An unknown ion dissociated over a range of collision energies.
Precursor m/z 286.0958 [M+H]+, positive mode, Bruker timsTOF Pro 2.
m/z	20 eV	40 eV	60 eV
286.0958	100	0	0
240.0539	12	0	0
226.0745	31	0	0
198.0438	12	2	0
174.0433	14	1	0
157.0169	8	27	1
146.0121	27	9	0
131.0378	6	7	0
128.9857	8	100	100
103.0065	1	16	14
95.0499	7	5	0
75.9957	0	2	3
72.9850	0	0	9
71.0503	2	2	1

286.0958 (C12H17ClN3O3+) is most intense at low collision energy but is overtaken by 128.9857 (C4H2ClN2O+) at high collision energy.
Q: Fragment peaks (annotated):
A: 240.0539 C10H11ClN3O2+, 226.0745 C10H13ClN3O+, 198.0438 C8H9ClN3O+, 174.0433 C6H9ClN3O+, 157.0169 C6H6ClN2O+, 146.0121 C4H5ClN3O+, 128.9857 C4H2ClN2O+, 103.0065 C3H4ClN2+
Q: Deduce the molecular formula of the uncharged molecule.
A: C12H16ClN3O3
Q: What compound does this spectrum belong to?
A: 2-[1-(4-chloro-1-ethyl-1H-pyrazole-5-amido)cyclobutyl]acetic acid
Q: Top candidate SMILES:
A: CCn1ncc(Cl)c1C(=O)NC1(CC(=O)O)CCC1
